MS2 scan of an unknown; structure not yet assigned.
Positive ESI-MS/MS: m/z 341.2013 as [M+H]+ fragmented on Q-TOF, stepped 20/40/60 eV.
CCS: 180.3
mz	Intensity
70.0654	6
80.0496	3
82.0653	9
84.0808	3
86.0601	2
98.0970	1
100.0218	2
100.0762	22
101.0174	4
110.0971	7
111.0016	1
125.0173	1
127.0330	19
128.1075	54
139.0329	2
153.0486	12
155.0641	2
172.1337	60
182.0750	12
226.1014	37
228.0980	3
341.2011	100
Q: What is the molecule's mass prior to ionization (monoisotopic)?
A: 340.1933
Q: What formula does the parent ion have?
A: C16H29N4O2S+
Q: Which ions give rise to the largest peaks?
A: 226.1014 C10H16N3OS+, 172.1337 C9H18NO2+, 128.1075 C7H14NO+, 127.0330 C5H7N2S+, 100.0762 C5H10NO+
Q: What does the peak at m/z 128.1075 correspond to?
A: C7H14NO+
Q: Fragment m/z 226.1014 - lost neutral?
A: C6H13NO
Q: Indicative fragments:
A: 100.0762 = methylene-morpholinium
Q: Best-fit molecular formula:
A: C16H28N4O2S
Q: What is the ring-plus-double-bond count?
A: 5
Q: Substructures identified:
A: alcohol, tertiary amine, piperazine, morpholine, thiazole
Q: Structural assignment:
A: CC1CN(CC(O)CN2CCN(c3nccs3)CC2)CC(C)O1
